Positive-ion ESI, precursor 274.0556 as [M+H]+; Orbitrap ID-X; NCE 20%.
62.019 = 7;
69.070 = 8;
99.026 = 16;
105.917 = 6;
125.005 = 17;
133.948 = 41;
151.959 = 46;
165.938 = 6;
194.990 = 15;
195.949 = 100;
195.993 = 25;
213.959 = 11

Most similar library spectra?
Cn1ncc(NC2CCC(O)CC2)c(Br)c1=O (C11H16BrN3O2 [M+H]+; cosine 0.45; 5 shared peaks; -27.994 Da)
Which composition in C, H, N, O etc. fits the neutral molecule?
C11H15NO3S2
